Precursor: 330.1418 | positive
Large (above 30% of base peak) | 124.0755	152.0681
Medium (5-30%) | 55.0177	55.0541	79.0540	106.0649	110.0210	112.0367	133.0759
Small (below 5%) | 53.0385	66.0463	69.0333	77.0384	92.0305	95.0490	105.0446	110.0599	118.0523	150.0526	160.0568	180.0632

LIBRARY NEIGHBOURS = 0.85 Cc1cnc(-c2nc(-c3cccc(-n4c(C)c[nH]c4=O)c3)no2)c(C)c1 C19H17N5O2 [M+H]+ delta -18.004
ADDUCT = [M+H]+
CANDIDATE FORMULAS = C12H25ClFN3O2S (+1.6 ppm), C15H18F3N3O2 (-1.8 ppm), C10H24N3O7P (-2.0 ppm); 23 CHNOPSFCl formulas within 5 ppm
FORMULA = C15H18F3N3O2
FRAGMENTS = 152.0681 C6H9F3N+; 112.0367 C3H5F3N+; 110.0210 C3H3F3N+
RDBE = 7
GROUPS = amide, lactam, pyridine, trifluoromethyl
SMILES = CCc1ccnc(C(=O)NC2CCCN(CC(F)(F)F)C2=O)c1
INSTRUMENT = Orbitrap ID-X
COLLISION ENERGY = NCE 60
